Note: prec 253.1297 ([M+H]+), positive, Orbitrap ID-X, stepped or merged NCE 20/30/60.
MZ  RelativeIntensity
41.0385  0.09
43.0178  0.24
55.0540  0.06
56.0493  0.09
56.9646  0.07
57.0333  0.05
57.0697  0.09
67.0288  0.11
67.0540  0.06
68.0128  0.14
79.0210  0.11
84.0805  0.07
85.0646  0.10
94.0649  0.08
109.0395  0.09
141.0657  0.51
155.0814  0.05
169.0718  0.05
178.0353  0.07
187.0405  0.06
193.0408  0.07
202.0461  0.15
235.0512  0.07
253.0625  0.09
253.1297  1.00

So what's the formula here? C11H16N4O3. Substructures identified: amide. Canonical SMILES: CC1(Cn2cc(C(=O)NC3COC3)nn2)COC1.
